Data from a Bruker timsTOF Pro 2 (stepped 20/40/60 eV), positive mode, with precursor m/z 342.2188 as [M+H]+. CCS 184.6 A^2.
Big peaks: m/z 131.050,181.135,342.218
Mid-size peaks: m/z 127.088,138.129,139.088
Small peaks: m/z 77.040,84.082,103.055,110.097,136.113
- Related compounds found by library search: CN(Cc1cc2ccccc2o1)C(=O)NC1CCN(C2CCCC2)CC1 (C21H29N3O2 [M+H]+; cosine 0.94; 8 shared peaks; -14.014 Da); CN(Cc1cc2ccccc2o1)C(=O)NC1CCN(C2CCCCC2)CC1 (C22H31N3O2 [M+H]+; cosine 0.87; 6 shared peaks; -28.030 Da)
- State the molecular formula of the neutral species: C20H27N3O2
- What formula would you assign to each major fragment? 181.135 C10H17N2O+; 138.129 C9H16N+; 131.050 C9H7O+
- Characteristic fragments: 84.082 = tetrahydropyridinium (piperidine type), 77.040 = phenyl
- Annotated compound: 3-[(1-benzofuran-2-yl)methyl]-1-[1-(cyclopropylmethyl)piperidin-4-yl]-3-methylurea
- Predicted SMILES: CN(Cc1cc2ccccc2o1)C(=O)NC1CCN(CC2CC2)CC1
